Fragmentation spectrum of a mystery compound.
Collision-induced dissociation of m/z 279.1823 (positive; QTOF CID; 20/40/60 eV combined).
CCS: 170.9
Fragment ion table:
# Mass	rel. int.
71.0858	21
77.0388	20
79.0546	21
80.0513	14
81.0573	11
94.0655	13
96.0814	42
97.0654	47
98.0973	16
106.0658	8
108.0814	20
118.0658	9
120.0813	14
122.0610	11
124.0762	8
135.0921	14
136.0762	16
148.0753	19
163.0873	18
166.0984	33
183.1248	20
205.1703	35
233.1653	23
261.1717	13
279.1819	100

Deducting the [M+H]+ adduct from the precursor gives 279.1823 - 1.0073 = 278.1750 Da.
Got 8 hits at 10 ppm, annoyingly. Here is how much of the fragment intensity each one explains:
C11H23FN4O3 -1.4 ppm, 48%
C14H22N4O2 +2.7 ppm, 97%
C9H23ClN8 +5.8 ppm, 36%
Fragment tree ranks C14H22N4O2 first (+2.7 ppm, RDBE 6).
So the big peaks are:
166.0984 C8H12N3O+, loss of C6H11NO
97.0654 C6H9O+, loss of C8H14N4O
96.0814 C6H10N+, loss of C8H13N3O2
79.0546 C6H7+, loss of C8H16N4O2
71.0858 C5H11+, loss of C9H12N4O2
Output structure C=CC1OCCC1NC(=O)c1cn(CCC(C)C)nn1, formula C14H22N4O2.
